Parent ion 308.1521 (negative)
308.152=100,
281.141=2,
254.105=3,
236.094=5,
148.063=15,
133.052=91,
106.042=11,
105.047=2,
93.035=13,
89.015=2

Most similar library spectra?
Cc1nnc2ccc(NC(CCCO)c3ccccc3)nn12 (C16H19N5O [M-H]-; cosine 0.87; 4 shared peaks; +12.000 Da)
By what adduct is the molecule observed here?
[M-H]-
Based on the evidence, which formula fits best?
C17H19N5O
Precursor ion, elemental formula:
C17H18N5O-
Assigned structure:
C1CC1COc1ccccc1CNc1ccc2nnc(C)n2n1
Name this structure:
N-{[2-(cyclopropylmethoxy)phenyl]methyl}-3-methyl-[1,2,4]triazolo[4,3-b]pyridazin-6-amine
Which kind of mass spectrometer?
Bruker timsTOF Pro 2
CE:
stepped 20/40/60 eV
Collision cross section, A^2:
177.4
